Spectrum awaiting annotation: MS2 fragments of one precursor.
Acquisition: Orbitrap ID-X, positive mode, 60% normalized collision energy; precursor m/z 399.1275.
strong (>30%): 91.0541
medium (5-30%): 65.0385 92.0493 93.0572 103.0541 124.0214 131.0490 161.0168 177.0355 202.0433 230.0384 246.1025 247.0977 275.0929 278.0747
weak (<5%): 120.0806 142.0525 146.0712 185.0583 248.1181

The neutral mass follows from [M+H]+ as 399.1275 - 1.0073 = 398.1202 Da.
Neutral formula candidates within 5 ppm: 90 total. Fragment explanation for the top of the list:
C23H18N4OS +0.2 ppm, 100%
C13H16F2N10OS +1.2 ppm, 100%
C12H15FN10O5 -2.2 ppm, 96%
Fragment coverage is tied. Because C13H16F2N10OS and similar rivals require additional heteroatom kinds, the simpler C23H18N4OS is chosen (+0.2 ppm; RDBE 17).
Interpretation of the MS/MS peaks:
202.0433 C10H8N3S+, loss of C13H11NO
131.0490 C9H7O+, loss of C14H12N4S
103.0541 C8H7+, loss of C15H12N4OS
92.0493 C6H6N+, loss of C17H13N3OS
91.0541 C7H7+, loss of C16H12N4OS; benzyl/tropylium
Assign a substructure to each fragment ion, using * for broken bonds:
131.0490 *C(=O)C(*)Cc1ccccc1
103.0541 *C(*)Cc1ccccc1
92.0493 *Cc1ccncc1
91.0541 *Cc1ccccc1
What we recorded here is 2-benzyl-5-{[(pyridin-4-yl)methyl]sulfanyl}-2H,3H-imidazo[1,2-c]quinazolin-3-one, with formula C23H18N4OS and SMILES O=C1C(Cc2ccccc2)N=C2c3ccccc3N=C(SCc3ccncc3)N12.
